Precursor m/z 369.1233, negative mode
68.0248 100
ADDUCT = [M+Cl]-
NEUTRAL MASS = 334.1542
CANDIDATE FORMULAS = C18H26N2S2 (+0.5 ppm), C18H18N6O (-0.9 ppm), C8H24F2N8S2 (+1.7 ppm), C9H24ClFN6O4 (+2.2 ppm), C12H23ClF4N4 (-2.5 ppm); 23 CHNOPSFCl formulas within 5 ppm
FORMULA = C18H18N6O
FRAGMENTS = 68.0248 C2H2N3-
SMILES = c1ncnn1Cc1ccc(NC(=O)c2cnc(C)nc2C2CC2)cc1
INSTRUMENT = Orbitrap ID-X
COLLISION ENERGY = NCE 60%
